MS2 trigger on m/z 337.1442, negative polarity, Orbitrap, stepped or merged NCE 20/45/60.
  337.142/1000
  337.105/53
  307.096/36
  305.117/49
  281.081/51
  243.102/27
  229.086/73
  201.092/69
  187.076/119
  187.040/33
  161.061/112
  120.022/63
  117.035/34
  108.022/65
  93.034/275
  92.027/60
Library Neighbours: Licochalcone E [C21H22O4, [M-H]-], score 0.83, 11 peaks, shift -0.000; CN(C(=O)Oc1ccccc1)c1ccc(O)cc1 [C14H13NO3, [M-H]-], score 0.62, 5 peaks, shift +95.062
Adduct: [M-H]-
Neutral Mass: 338.1518
Formula: C21H22O4
Fragments: 229.086 C14H13O3-, 201.092 C13H13O2-, 187.076 C12H11O2-, 161.061 C10H9O2-, 93.034 C6H5O-
Smiles: C=CC(C)(C)c1cc(C=CC(=O)c2ccc(OC)cc2)c(O)cc1O
